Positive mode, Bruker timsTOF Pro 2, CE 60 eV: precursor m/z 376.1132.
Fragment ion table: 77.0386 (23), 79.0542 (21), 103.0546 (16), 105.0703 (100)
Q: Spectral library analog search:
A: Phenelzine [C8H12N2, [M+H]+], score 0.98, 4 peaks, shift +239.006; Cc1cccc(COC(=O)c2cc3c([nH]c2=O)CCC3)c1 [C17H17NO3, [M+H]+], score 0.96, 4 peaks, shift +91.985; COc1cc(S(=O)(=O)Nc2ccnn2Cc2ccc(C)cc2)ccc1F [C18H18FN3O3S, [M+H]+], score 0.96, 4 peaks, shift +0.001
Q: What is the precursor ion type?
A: [M+H]+
Q: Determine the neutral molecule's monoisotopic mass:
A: 375.1053
Q: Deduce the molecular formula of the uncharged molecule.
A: C18H18FN3O3S
Q: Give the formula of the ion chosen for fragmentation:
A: C18H19FN3O3S+
Q: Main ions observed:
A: 105.0703 C8H9+, 79.0542 C6H7+, 77.0386 C6H5+
Q: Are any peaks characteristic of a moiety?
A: 77.0386 = phenyl
Q: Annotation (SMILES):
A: COc1cc(S(=O)(=O)Nc2ccnn2Cc2cccc(C)c2)ccc1F
